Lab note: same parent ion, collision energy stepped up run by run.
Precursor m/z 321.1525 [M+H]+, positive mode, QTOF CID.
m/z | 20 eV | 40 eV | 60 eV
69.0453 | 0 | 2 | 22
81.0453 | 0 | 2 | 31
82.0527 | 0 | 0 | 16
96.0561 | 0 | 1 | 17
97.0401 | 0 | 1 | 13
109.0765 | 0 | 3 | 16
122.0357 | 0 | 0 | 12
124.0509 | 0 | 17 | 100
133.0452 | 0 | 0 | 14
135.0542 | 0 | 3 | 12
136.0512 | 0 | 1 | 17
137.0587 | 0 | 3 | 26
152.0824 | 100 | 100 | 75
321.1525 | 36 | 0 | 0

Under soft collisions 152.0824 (C7H10N3O+) leads; under hard collisions 124.0509 (C5H6N3O+) leads.
1. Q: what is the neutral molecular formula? C16H18F2N4O
2. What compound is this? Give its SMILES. CCc1nn(C)cc1NC(=O)N1CCc2c(F)ccc(F)c2C1
